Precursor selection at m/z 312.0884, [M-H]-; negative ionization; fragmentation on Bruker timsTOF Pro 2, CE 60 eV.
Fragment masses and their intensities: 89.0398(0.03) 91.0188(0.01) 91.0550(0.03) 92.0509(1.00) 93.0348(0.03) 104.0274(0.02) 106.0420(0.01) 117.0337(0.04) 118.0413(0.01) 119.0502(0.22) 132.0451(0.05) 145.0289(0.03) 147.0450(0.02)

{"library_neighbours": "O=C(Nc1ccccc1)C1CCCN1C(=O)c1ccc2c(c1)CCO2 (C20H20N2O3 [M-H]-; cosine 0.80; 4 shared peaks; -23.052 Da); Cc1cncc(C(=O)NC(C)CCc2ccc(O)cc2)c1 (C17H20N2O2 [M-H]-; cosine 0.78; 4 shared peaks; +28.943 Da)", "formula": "C17H15NO5", "precursor_ion": "C17H14NO5-", "smiles": "O=C(CCc1ccc2c(c1)OCO2)Nc1ccccc1C(=O)O"}
